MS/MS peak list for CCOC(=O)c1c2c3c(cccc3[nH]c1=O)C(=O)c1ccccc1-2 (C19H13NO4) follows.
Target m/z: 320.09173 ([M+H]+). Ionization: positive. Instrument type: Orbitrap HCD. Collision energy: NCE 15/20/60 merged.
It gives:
274.05041 (999, C17H8NO3+), 218.06036 (563, C15H8NO+), 190.06523 (209, C14H8N+), 246.05550 (115, C16H8NO2+), 248.07108 (85, C16H10NO2+), 220.07608 (64, C15H10NO+), 292.06129 (58, C17H10NO4+), 320.09317 (51, C19H14NO4+), 202.06540 (46, C15H8N+)
